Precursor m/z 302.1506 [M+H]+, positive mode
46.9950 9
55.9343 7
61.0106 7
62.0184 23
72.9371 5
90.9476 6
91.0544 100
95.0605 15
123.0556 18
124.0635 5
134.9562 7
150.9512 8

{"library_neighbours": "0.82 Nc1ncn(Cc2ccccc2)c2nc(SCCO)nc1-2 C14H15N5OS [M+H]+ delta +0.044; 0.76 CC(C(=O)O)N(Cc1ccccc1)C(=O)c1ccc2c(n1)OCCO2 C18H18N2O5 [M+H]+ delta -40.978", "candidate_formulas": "C8H21ClFN7O2 (+1.3 ppm), C16H19N3O3 (+2.3 ppm), C14H24NO4P (-3.2 ppm); 14 CHNOPSFCl formulas within 5 ppm", "formula": "C16H19N3O3", "fragments": "124.0635 C6H8N2O+, 123.0556 C6H7N2O+, 95.0605 C5H7N2+, 91.0544 C7H7+", "smiles": "Cn1cc(C2CCOC2C(=O)NOCc2ccccc2)cn1", "name": "rac-(2R,3R)-N-(benzyloxy)-3-(1-methyl-1H-pyrazol-4-yl)oxolane-2-carboxamide", "instrument": "Orbitrap ID-X", "collision_energy": "NCE 60%"}
